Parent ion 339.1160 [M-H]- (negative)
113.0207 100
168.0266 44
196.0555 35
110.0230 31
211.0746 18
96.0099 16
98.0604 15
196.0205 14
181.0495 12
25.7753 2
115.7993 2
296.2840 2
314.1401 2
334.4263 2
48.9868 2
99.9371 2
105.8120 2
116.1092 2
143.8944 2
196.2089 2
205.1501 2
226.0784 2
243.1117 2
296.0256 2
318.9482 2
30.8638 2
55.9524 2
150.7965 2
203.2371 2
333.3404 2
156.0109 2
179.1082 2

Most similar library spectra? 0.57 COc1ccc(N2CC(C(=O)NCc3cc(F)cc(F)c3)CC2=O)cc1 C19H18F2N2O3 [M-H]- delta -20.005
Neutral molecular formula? C16H18F2N2O4
Sum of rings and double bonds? 8
Write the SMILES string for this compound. O=C(O)CCN(Cc1ccc(F)c(F)c1)C(=O)C1CC(=O)N(C)C1
Name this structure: 3-{N-[(3,4-difluorophenyl)methyl]-1-(1-methyl-5-oxopyrrolidin-3-yl)formamido}propanoic acid
MS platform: Bruker timsTOF Pro 2
CE: 60 eV
CCS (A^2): 188.6
